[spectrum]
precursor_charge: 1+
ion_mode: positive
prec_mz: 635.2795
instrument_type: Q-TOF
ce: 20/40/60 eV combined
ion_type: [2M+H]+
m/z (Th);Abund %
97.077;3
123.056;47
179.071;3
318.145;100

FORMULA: C16H19N3O4
FRAGMENTS: 318.145 C16H20N3O4+, 179.071 C10H11O3+, 123.056 C6H7N2O+, 97.077 C5H9N2+
SMILES: c1(C(=O)NCCc2ccc(OCC(=O)O)cc2)cnn(C)c1C
